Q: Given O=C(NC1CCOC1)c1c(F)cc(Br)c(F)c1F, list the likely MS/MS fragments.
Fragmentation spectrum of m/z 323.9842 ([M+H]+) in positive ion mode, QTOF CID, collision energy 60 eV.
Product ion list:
(130.0029, 100)(C6HF3+) (236.9186, 97) (208.9214, 81)(C6HBrF3+) (157.9977, 25)(C7HF3O+) (158.9244, 15) (222.9371, 6) (137.0074, 5) (80.0064, 3) (144.0186, 3) (148.0136, 3) (235.9318, 3)(C7H2BrF3N+)
Ion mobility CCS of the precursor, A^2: 155.9
